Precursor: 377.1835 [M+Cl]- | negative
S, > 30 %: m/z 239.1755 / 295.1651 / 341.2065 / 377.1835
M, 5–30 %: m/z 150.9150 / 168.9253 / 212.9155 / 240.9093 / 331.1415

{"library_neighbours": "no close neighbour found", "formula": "C17H30N2O5", "fragments": "341.2065 C17H29N2O5-; 295.1651 C15H23N2O4-; 239.1755 C13H23N2O2-", "neutral_losses": "ClH (hydrogen chloride) to 341.2065", "smiles": "O=C(NCCC(C)C)C(CC(C)C)NC(=O)C1OC1C(=O)OCC", "name": "Aloxistatin", "instrument": "Orbitrap ID-X", "collision_energy": "merged NCE 15/20/60"}
